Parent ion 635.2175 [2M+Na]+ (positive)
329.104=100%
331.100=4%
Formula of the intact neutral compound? C16H19ClN2O2. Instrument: Bruker timsTOF Pro 2. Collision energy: 20 eV. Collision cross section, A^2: 235.4.
